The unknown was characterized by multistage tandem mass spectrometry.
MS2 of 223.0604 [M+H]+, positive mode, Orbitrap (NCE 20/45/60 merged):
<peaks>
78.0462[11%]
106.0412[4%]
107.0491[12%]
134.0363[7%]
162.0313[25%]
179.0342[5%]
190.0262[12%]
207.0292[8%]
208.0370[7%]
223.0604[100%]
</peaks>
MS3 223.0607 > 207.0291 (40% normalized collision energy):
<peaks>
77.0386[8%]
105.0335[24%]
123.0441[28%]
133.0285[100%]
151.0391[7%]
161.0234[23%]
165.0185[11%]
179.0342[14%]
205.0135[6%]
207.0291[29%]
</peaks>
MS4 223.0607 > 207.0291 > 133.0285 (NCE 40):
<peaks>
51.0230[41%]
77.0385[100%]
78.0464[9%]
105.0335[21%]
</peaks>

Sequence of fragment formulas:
C11H11O5+ -(CH4)-> C10H7O5+ -(C2H2O3)-> C8H5O2+
Formula	C11H10O5
Class	Coumarins and derivatives / Hydroxycoumarins
Np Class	Shikimates and Phenylpropanoids; Coumarins
Name	Fraxidin
Smiles	COc1cc2ccc(=O)oc2c(O)c1OC
